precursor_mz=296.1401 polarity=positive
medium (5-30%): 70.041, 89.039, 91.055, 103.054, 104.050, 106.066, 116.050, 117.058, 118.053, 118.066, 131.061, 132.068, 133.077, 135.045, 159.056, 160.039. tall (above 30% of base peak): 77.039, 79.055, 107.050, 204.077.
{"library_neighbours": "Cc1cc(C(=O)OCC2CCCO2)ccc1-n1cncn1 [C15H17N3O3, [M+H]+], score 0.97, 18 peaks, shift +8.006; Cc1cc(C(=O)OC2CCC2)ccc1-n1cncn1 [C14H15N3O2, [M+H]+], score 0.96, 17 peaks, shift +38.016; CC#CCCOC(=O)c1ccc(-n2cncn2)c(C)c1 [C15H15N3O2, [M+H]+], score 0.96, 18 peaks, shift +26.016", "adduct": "[M+H]+", "neutral_mass": "295.1321", "candidate_formulas": "C17H17N3O2 (+2.5 ppm), C16H22ClNO2 (-3.7 ppm), C11H19F2N3O4 (-5.2 ppm), C12H23FNO4P (-6.9 ppm), C14H21N3O2S (-8.9 ppm); 23 CHNOPSFCl formulas within 10 ppm", "formula": "C17H17N3O2", "fragments": "204.077 C10H10N3O2+, 135.045 C8H7O2+, 107.050 C7H7O+, 91.055 C7H7+, 89.039 C7H5+, 79.055 C6H7+, 77.039 C6H5+, 70.041 C2H4N3+", "groups": "ester, benzene ring, alkyne", "smiles": "C#CCC1(OC(=O)c2ccc(-n3cncn3)c(C)c2)CCC1", "name": "1-(prop-2-yn-1-yl)cyclobutyl 3-methyl-4-(1H-1,2,4-triazol-1-yl)benzoate", "instrument": "Bruker timsTOF Pro 2", "collision_energy": "60 eV", "ccs": "184.2"}
